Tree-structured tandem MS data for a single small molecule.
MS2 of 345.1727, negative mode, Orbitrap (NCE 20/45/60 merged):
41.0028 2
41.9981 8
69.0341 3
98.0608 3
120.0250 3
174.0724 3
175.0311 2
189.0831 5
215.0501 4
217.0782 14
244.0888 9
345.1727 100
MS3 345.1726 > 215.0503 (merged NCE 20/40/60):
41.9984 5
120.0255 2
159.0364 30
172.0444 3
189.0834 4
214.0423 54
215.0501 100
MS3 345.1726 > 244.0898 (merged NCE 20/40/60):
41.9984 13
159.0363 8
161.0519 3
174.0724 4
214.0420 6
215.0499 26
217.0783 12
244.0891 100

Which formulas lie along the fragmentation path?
C18H22FN4O2- -(C5H11NO)-> C13H11FN3O-
- Adduct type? [M-H]-
- MolecularFormula: C18H23FN4O2
- What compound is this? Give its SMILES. CCCc1c(NC(=O)N2CCC(O)CC2)cnn1-c1cccc(F)c1
